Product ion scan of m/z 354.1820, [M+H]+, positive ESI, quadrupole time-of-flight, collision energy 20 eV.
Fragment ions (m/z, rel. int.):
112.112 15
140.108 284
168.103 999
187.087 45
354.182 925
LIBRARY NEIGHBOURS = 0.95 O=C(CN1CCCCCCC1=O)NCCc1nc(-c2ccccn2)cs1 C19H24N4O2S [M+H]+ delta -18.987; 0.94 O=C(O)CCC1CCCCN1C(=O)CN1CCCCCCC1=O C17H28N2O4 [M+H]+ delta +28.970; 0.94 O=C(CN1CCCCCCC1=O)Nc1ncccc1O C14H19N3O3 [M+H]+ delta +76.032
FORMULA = C20H23N3O3
FRAGMENTS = 187.087 C11H11N2O+, 168.103 C9H14NO2+, 140.108 C8H14NO+
SMILES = c1cc(NC(=O)CN2CCCCCCC2=O)ccc1Oc1ccncc1
NAME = 2-(2-oxoazocan-1-yl)-N-[4-(pyridin-4-yloxy)phenyl]acetamide
